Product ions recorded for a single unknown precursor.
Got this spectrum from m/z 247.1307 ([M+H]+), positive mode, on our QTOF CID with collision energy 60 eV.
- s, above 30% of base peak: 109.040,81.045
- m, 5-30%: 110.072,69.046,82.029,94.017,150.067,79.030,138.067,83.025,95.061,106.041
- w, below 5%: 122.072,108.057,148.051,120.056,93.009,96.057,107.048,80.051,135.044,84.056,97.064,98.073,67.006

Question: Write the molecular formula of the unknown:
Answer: C11H14N6O
Question: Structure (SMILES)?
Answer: COc1ccnc(N2CC(c3n[nH]c(C)n3)C2)n1
